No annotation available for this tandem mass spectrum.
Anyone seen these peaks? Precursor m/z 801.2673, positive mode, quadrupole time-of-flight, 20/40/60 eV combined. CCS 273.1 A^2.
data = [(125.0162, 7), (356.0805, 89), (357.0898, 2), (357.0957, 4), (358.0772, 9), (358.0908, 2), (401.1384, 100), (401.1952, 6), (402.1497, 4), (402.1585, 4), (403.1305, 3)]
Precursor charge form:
[2M+H]+
exact_mass_neutral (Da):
400.1302
Fragment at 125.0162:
C7H6Cl+
Identify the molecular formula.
C20H21ClN4O3
Rings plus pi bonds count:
12
Which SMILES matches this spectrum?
CN(C)CCN(Cc1ccc(Cl)cc1)C(=O)c1ccc2[nH]c(=O)c(=O)[nH]c2c1
